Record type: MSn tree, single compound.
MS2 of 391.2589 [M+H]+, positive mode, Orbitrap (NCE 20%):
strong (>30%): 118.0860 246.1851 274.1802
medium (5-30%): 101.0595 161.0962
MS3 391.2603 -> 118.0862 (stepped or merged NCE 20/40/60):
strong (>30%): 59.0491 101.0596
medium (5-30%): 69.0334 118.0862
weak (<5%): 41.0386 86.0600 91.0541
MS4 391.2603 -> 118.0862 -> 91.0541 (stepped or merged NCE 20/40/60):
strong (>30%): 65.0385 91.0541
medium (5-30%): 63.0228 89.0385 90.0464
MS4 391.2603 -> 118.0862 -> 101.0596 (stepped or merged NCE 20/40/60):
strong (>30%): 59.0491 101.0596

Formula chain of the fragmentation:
C22H35N2O4+ -(C17H23NO2)-> C5H12NO2+ -(H3N)-> C5H9O2+
Molecular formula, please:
C22H34N2O4
Tentative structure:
COC(=O)CCCNC(=O)C(CC(C)C)NC(=O)c1ccc(C(C)(C)C)cc1
